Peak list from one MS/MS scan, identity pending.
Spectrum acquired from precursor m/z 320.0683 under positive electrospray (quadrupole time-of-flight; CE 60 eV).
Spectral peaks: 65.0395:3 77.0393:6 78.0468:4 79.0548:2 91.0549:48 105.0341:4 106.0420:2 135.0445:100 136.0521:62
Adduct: [M+H]+
Formula: C12H12F3N3O2S
Groups: methoxy; benzene ring; trifluoromethyl
Smiles: c1cc(CNc2nnc(C(F)(F)F)s2)c(OC)c(OC)c1
